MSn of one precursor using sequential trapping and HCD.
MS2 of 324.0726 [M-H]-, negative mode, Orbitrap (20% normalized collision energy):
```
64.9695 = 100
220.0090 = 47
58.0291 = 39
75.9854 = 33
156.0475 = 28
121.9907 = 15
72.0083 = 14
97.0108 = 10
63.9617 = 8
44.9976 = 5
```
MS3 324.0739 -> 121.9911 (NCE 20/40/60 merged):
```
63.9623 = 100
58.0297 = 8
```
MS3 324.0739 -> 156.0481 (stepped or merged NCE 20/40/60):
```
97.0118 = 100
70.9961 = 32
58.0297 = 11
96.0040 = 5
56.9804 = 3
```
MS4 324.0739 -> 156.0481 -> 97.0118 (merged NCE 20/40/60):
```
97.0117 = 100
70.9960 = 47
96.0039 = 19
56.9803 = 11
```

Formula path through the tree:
C15H18NO3S2- -(C13H14S)-> C2H4NO3S-
C15H18NO3S2- -(C8H8O2S)-> C7H10NOS- -(C2H5NO)-> C5H5S-
Formula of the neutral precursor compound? C15H19NO3S2. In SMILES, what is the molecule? Cc1ccsc1C(O)CNS(=O)(=O)CCc1ccccc1.
